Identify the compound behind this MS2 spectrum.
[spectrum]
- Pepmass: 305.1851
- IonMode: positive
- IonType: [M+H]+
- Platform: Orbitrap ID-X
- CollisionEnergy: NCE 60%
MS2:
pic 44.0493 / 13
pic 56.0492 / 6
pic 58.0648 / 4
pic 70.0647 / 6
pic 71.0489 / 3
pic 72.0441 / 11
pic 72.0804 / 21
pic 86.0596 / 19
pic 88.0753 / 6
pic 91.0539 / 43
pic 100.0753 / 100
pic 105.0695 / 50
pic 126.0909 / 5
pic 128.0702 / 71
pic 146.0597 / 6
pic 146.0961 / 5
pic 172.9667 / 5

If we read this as [M+H]+, the neutral should be 305.1851 - 1.0073 = 304.1778 Da.
A 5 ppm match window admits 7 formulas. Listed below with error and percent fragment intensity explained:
C12H25ClN6O 0.0 ppm, 52%
C11H25N6O2P +0.5 ppm, 96%
C15H26F2N2S -2.1 ppm, 38%
C10H21FN8O2 +2.2 ppm, 96%
C17H24N2O3 -2.9 ppm, 99%
Tied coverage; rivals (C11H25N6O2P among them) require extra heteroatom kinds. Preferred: C17H24N2O3, -2.9 ppm, RDBE 7.
Top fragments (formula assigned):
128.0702 C6H10NO2+, loss of C11H15NO
105.0695 C8H9+, loss of C9H16N2O3
100.0753 C5H10NO+, loss of C12H15NO2; methylene-morpholinium
91.0539 C7H7+, loss of C10H18N2O3; benzyl/tropylium
72.0804 C4H10N+, loss of C13H15NO3
Bond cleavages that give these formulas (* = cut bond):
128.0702 *C1OCCN(CC)C1=O
100.0753 *CCN(CC)C(*)=O
72.0804 *CCN(*)CC
Output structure CCN1CCOC(CC(=O)Nc2ccc(C(C)C)cc2)C1=O, formula C17H24N2O3.
